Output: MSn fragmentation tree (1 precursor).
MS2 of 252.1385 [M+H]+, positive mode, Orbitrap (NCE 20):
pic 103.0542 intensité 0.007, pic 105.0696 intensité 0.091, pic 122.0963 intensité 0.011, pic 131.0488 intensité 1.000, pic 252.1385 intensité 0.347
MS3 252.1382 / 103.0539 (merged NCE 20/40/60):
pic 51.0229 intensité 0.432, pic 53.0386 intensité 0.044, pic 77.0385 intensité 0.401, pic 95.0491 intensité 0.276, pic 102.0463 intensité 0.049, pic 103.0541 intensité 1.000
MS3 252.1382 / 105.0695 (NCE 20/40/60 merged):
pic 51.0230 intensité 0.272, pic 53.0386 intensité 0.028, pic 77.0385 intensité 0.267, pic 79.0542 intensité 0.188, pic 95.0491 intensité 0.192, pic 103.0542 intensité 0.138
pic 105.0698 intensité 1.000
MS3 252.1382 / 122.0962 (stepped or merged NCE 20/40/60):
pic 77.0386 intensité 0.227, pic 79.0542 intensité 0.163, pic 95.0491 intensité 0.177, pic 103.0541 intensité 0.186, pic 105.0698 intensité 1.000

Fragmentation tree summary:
C17H18NO+, minus C9H11NO gives C8H7+
C17H18NO+, minus C9H9NO gives C8H9+
C17H18NO+, minus C9H6O gives C8H12N+
1. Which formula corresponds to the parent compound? C17H17NO
2. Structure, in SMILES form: O=C(C=Cc1ccccc1)NCCc1ccccc1
3. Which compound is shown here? N-Phenethylcinnamamide
